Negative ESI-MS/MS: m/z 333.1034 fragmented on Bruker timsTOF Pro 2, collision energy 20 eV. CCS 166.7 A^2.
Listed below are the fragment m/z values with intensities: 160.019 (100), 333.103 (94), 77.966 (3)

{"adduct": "[M-H]-", "neutral_mass": "334.1100", "candidate_formulas": "C15H18N4O3S (+2.1 ppm), C10H19ClN8OS (+4.7 ppm), C21H19O2P (-4.8 ppm); 78 CHNOPSFCl formulas within 10 ppm", "formula": "C15H18N4O3S", "fragments": "160.019 C4H6N3O2S-; 77.966 NO2S-", "rdbe": "9", "groups": "alcohol, sulfonamide, benzene ring, indole, pyrazole", "smiles": "n1(C)cc(S(=O)(=O)NC(CO)Cc2c[nH]c3ccccc23)cn1"}
